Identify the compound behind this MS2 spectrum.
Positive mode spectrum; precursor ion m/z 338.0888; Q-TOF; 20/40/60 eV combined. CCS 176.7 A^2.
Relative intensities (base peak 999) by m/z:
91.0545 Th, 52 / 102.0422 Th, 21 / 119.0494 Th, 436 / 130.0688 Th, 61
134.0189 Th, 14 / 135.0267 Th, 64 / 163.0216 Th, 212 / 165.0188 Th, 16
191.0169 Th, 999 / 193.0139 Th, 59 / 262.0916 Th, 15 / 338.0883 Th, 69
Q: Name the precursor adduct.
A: [M+H]+
Q: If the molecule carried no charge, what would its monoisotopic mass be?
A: 337.0806
Q: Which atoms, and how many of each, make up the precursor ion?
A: C16H20NO3S2+
Q: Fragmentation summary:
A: 191.0169 C10H7O2S+; 163.0216 C9H7OS+; 135.0267 C8H7S+
Q: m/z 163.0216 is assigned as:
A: C9H7OS+
Q: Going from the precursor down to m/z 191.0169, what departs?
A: C6H13NOS
Q: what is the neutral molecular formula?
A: C16H19NO3S2
Q: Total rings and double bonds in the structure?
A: 8
Q: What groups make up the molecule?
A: amide, furan, thiophene
Q: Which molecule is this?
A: 2,2-dimethyl-4-[5-(5-methylfuran-2-yl)thiophene-2-carbonyl]-1lambda4-thiomorpholin-1-one
Q: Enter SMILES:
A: Cc1ccc(-c2ccc(C(=O)N3CCS(=O)C(C)(C)C3)s2)o1
